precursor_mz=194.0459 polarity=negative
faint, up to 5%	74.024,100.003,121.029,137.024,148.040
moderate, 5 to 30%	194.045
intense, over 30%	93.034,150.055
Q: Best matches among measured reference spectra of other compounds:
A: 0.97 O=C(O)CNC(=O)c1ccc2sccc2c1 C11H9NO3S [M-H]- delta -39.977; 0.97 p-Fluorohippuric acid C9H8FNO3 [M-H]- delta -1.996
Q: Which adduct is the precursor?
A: [M-H]-
Q: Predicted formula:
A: C9H9NO4
Q: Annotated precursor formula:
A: C9H8NO4-
Q: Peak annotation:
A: 93.034 C6H5O-
Q: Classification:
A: Organic acids and derivatives > Carboxylic acids and derivatives
Q: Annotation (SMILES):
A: O=C(O)CNC(=O)c1ccccc1O
Q: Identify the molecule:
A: Salicyluric acid
Q: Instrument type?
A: Orbitrap ID-X
Q: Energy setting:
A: 30% (normalized)
